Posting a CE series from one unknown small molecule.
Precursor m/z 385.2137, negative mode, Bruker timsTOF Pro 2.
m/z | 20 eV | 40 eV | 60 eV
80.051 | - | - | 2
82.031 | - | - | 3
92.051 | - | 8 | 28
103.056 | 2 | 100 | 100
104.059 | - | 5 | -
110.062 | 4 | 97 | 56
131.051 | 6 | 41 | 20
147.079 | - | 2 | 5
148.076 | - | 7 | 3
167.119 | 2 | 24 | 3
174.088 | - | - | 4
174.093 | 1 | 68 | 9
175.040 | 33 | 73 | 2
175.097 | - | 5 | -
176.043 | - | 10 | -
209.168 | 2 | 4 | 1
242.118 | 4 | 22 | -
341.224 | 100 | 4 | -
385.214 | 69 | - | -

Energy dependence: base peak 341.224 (C21H29N2O2-) at low CE -> 103.056 (C8H7-) at high CE.
- Adduct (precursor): [M-H]-
- Assign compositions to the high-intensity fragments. 341.224 C21H29N2O2-, 242.118 C15H16NO2-, 175.040 C10H7O3-, 174.093 C11H12NO-, 167.119 C9H15N2O-, 131.051 C9H7O-, 110.062 C6H8NO-, 103.056 C8H7-
- MolecularFormula: C22H30N2O4
- Structure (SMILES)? CC1CCCN(C(=O)C2CCN(C(=O)CC(C(=O)O)c3ccccc3)CC2)C1
